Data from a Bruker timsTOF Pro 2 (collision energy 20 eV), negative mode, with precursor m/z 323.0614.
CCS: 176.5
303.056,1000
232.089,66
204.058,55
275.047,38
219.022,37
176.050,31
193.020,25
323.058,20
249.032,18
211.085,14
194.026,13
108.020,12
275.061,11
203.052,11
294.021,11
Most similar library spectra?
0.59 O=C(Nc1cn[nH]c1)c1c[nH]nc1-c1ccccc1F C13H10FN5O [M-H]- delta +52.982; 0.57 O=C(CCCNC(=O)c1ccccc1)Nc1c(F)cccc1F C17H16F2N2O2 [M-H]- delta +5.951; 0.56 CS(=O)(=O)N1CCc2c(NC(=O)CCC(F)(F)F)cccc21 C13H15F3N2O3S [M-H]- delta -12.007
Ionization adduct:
[M-H]-
Give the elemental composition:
C13H13FN4O3S
Q: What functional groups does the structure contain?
amide, sulfonamide, benzene ring, pyrazole, aryl fluoride
Identify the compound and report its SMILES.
O=C(Nc1cn[nH]c1)c1ccc(F)c(S(=O)(=O)NC2CC2)c1
